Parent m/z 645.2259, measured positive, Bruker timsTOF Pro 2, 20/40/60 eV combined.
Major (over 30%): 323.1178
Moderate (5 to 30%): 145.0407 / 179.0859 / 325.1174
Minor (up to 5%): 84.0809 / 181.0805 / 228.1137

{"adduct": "[2M+H]+", "neutral_mass": "322.1100", "formula": "C14H18N4O3S", "fragments": "228.1137 C13H14N3O+, 145.0407 C8H5N2O+, 84.0809 C5H10N+", "rdbe": "8", "smiles": "CS(=O)(=O)NC1CCCN(C(=O)c2n[nH]c3ccccc23)C1"}
